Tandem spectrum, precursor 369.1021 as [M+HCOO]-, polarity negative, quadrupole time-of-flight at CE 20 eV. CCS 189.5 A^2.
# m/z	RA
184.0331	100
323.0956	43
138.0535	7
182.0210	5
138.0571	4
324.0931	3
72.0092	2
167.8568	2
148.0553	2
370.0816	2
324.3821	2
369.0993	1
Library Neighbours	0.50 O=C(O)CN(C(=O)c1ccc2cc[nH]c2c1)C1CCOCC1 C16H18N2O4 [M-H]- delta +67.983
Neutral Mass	324.1041
Formula	C16H18ClFN2O2
Groups	alcohol, urea, benzene ring, aryl fluoride, aryl chloride
Smiles	O=C(NC1C=CC(CO)C1)NC1CC1c1ccc(Cl)c(F)c1
